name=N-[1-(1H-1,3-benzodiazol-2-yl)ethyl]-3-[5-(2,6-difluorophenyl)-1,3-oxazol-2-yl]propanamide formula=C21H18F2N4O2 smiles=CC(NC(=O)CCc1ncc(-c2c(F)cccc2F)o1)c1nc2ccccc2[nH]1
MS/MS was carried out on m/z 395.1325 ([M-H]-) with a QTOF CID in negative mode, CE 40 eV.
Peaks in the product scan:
160.088   100%; 231.058   33%; 188.052   29%; 143.062   25%; 203.026   22%; 117.046   12%; 203.062   6%; 150.036   4%
